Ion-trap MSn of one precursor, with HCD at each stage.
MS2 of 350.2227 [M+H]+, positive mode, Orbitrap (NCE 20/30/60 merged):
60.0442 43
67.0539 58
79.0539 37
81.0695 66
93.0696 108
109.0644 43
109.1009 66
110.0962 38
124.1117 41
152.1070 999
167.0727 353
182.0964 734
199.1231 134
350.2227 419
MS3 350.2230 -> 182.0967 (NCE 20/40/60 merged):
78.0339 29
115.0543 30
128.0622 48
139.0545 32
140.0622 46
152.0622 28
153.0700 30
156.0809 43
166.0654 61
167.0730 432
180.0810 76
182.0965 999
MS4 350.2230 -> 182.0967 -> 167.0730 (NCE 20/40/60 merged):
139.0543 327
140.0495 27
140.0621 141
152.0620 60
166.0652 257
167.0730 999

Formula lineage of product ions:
C22H28N3O+ -(C9H16N2O)-> C13H12N+ -(CH3)-> C12H9N+
formula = C22H27N3O
smiles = CC(NC(=O)CC1CC2CCC(C1)N2)c1ccc(-c2ccncc2)cc1
